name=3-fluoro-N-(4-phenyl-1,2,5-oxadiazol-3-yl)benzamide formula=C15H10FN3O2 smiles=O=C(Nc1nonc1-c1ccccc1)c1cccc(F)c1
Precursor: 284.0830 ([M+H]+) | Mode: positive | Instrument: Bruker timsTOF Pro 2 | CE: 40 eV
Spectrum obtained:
74.0160 3
75.0234 4 C6H3+
77.0393 19
95.0297 69 C6H4F+
103.0419 3 C7H5N+
105.0341 9
122.0405 3 C7H5FN+
123.0247 100 C7H4FO+
